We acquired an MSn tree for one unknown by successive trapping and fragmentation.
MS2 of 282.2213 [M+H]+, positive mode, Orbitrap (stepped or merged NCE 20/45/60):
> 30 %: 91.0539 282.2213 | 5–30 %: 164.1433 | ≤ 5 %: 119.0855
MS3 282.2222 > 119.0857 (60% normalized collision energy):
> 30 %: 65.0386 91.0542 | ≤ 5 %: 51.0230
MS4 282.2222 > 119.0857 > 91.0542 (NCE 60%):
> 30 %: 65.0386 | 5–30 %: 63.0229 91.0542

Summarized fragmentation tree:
C20H28N+ -(C11H17N)-> C9H11+ -(C2H4)-> C7H7+
{"formula": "C20H27N", "smiles": "CCN(CCCc1ccccc1)CCCc1ccccc1", "name": "Alverine"}
